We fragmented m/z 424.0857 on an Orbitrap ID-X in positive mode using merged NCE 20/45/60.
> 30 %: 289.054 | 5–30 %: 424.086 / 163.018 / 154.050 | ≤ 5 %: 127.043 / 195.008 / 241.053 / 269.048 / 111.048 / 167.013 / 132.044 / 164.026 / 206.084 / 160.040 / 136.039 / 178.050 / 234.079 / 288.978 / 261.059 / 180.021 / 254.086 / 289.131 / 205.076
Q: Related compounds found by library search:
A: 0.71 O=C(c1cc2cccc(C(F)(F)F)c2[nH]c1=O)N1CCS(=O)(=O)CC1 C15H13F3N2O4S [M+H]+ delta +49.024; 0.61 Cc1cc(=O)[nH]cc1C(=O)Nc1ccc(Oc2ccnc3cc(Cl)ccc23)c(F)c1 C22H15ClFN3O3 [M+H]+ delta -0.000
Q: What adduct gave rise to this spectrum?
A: [M+H]+
Q: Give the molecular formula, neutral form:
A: C22H15ClFN3O3
Q: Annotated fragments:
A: 289.054 C15H11ClFN2O+
Q: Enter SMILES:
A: Cc1ccc(C(=O)Nc2ccc(Oc3ccnc4cc(Cl)ccc34)c(F)c2)c(=O)[nH]1
